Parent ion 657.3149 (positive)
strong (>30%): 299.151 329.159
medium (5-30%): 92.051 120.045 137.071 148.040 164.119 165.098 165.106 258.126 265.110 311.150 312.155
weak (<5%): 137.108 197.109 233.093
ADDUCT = [2M+H]+
NEUTRAL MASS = 328.1535
FORMULA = C17H20N4O3
SMILES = CCn1ccnc1C1OCCC1NC(=O)c1cccc(C(N)=O)c1
NAME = N1-[(2S,3S)-2-(1-ethyl-1H-imidazol-2-yl)oxolan-3-yl]benzene-1,3-dicarboxamide
INSTRUMENT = Bruker timsTOF Pro 2
COLLISION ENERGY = 60 eV
CCS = 235.3
